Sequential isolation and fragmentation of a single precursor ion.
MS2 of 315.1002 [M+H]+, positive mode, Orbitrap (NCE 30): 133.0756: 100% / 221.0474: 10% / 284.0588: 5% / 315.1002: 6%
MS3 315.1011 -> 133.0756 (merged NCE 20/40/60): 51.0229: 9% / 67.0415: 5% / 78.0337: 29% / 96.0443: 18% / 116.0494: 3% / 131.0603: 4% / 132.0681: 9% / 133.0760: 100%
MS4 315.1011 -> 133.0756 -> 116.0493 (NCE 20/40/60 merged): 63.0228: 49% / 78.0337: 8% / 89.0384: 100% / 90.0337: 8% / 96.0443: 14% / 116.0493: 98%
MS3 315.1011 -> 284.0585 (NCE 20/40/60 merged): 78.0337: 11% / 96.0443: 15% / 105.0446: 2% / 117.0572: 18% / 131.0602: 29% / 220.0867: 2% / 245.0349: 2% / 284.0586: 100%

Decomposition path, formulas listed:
C16H16ClN4O+ -(C8H7ClN2O)-> C8H9N2+ -(H3N)-> C8H6N+
C16H16ClN4O+ -(CH5N)-> C15H11ClN3O+
Formula	C16H15ClN4O
Smiles	CN(c1nc2ccc(Cl)cc2o1)C1CN(c2ccccn2)C1
